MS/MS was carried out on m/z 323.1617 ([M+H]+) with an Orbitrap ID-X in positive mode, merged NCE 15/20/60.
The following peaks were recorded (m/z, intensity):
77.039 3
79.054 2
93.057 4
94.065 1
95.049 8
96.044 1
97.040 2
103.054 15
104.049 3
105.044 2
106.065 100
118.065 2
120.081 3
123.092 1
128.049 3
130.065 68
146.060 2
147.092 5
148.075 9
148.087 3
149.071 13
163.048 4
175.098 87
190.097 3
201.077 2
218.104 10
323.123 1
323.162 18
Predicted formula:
C17H18N6O
Molecular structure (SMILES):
C(=O)(NCCc1ccncc1)NCc1cn(-c2ccccc2)nn1
